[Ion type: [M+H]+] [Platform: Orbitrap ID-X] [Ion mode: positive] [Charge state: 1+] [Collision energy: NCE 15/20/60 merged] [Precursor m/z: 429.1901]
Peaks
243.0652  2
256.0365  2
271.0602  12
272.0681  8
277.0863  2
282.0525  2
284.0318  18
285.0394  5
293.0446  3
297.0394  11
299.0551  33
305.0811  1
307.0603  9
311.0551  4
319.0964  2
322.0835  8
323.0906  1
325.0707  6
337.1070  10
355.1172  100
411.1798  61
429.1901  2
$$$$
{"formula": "C24H28O7", "np_class": "Shikimates and Phenylpropanoids > Xanthones", "name": "Cratoxylone", "smiles": "COc1c(O)cc2oc3cc(O)c(CCC(C)(C)O)c(O)c3c(=O)c2c1CC=C(C)C"}
